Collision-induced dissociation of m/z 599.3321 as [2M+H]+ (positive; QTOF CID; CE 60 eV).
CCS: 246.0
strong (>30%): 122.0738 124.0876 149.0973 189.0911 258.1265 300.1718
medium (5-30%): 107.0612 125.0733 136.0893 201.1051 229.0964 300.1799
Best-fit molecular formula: C17H21N3O2. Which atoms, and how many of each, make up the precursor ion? C34H43N6O4+. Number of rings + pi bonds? 9. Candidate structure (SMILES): CC(C)c1ccc(OCC(=O)N2CCc3[nH]ncc3C2)cc1.
